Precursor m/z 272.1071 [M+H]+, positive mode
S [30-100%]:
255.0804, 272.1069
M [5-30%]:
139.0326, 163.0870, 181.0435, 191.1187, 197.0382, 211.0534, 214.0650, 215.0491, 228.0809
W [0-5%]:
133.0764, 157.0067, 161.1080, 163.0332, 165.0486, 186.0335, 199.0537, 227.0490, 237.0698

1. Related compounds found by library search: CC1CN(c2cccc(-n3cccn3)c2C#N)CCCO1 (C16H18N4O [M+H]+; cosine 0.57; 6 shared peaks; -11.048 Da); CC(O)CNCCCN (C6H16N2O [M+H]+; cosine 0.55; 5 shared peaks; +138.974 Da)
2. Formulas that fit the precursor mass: C11H17N3O3S (+2.8 ppm), C9H22NO4PS (-3.3 ppm), C7H16F2N5O2P (-4.2 ppm); 27 CHNOPSFCl formulas within 10 ppm
3. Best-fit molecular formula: C11H17N3O3S
4. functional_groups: sulfonamide, pyridine
5. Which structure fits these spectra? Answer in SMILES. CC1CN(c2ncccc2S(N)(=O)=O)CCCO1
6. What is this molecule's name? 2-(2-methyl-1,4-oxazepan-4-yl)pyridine-3-sulfonamide
7. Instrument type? Bruker timsTOF Pro 2
8. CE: 20 eV
9. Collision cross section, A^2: 154.2
